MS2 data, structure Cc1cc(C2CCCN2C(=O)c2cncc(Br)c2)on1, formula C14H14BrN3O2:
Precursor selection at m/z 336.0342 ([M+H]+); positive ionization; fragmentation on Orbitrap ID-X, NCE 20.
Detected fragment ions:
336.0344 100
295.0081 18
252.9972 25
185.9550 9
183.9393 70
151.0865 10
136.0757 98
135.0916 11
